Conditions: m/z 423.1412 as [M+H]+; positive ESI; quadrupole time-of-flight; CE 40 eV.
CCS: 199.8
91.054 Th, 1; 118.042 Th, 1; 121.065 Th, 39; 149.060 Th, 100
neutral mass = 422.1334
formula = C20H26N2O4S2
fragments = 149.060 C9H9O2+; 121.065 C8H9O+
smiles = COC(=O)c1ccc(CSc2ccc(S(=O)(=O)N(C(C)C)C(C)C)cn2)cc1
name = methyl 4-[({5-[bis(propan-2-yl)sulfamoyl]pyridin-2-yl}sulfanyl)methyl]benzoate
